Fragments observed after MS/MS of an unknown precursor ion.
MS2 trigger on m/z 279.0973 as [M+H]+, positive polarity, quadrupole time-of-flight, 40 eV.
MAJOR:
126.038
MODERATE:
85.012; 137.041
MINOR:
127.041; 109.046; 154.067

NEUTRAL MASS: 278.0889
PRECURSOR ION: C14H16FN2OS+
DIAGNOSTIC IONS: 109.046 = fluorobenzyl
FORMULA: C14H15FN2OS
RDBE: 8
SMILES: Cc1ccc(F)c(C(=O)NC(C)c2csc(C)n2)c1
